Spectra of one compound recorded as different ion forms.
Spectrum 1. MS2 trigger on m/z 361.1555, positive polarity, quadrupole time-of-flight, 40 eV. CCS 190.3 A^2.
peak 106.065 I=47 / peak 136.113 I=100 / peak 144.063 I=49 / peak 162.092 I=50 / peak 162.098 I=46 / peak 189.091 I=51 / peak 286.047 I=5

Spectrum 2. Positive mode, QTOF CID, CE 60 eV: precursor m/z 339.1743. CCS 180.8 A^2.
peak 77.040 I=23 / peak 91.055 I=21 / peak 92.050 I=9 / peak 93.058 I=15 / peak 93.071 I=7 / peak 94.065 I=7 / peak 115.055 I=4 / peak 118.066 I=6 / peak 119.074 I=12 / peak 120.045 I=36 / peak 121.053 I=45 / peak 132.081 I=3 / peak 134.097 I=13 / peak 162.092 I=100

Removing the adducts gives 338.1663 from 361.1555 as [M+Na]+, 338.1670 from 339.1743 as [M+H]+.
Determine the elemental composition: C17H26N2O3S
Which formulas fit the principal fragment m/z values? from the [M+H]+ precursor, 162.092 C10H12NO+, 121.053 C7H7NO+, 120.045 C7H6NO+, 91.055 C7H7+, 77.040 C6H5+
SMILES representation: c1(C)cc(C(=O)NC2CCCCC2S(C)(=O)=O)c(C)n1C1CC1
